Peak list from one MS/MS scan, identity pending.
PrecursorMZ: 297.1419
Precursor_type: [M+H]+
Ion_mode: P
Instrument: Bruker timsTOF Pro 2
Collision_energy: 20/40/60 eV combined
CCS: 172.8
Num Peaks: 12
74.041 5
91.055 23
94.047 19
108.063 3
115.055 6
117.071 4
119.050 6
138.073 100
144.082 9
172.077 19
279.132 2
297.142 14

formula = C15H18F2N2O2
smiles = n1oc(CN(CCO)CC(F)F)cc1-c1ccc(C)cc1
